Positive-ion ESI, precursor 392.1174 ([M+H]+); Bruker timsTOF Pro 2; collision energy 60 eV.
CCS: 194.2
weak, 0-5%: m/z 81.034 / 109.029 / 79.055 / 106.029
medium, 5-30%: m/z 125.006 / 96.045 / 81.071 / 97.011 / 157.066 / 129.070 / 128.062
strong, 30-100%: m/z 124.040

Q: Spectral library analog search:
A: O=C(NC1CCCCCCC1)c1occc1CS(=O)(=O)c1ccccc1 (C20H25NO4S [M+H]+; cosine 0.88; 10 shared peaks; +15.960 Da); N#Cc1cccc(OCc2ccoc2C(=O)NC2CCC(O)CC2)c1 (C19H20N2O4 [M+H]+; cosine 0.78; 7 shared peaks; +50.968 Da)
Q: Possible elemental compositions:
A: C10H20F6N3O4P (+1.4 ppm), C19H21NO6S (+3.0 ppm), C17H20F3NO4S (+9.2 ppm); 143 CHNOPSFCl formulas within 10 ppm
Q: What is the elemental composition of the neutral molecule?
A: C19H21NO6S
Q: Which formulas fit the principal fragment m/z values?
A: 125.006 C6H5OS+; 124.040 C6H6NO2+; 109.029 C6H5O2+; 97.011 C5H5S+; 96.045 C5H6NO+; 81.071 C6H9+; 81.034 C5H5O+; 79.055 C6H7+
Q: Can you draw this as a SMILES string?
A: O=C(NC1CCC(C(=O)O)CC1)c1occc1CS(=O)(=O)c1ccccc1
